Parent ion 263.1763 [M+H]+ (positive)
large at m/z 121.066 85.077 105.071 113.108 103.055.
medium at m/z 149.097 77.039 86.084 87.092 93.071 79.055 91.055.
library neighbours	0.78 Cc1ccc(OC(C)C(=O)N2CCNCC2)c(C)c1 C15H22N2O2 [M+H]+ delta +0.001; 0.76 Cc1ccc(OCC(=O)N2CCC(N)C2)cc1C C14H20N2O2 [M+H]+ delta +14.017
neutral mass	262.1681
formula	C15H22N2O2
precursor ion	C15H23N2O2+
fragments	121.066 C8H9O+, 105.071 C8H9+, 85.077 C4H9N2+
rdbe	6
smiles	O=C(C(C)Oc1ccccc1CC)N1CCNCC1
instrument	Bruker timsTOF Pro 2
collision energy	40 eV
ccs	162.2
